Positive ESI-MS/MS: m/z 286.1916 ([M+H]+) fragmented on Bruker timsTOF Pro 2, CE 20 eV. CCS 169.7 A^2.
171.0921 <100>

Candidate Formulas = C17H23N3O (+0.7 ppm), C12H23F4N3 (+5.3 ppm), C16H28ClNO (-5.7 ppm); 10 CHNOPSFCl formulas within 10 ppm
Formula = C17H23N3O
Smiles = Cc1cccc(-c2[nH]ncc2CNC2CCC(O)CC2)c1
